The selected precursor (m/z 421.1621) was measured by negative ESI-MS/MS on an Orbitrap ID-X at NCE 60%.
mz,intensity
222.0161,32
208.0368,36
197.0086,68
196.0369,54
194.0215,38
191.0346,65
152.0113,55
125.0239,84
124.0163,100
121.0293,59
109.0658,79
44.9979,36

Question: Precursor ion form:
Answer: [M+Cl]-
Question: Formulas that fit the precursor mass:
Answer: C17H36Cl2N2OS (+0.4 ppm), C18H33F3OS2 (+0.5 ppm), C14H32FN4O3PS (+2.6 ppm), C21H32F2S2 (+3.5 ppm), C19H30O8 (-3.5 ppm); 38 CHNOPSFCl formulas within 5 ppm
Question: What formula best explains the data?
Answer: C19H30O8
Question: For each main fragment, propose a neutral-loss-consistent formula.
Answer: 125.0239 C6H5O3-; 124.0163 C6H4O3-; 121.0293 C7H5O2-; 109.0658 C7H9O-; 44.9979 CHO2-
Question: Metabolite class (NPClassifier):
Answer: Terpenoids > Apocarotenoids
Question: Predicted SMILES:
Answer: CC1=CC(=O)CC(C)(C)C1C=CC(CO)OC1OC(CO)C(O)C(O)C1O
Question: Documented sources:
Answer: Opuntia ficus-indica
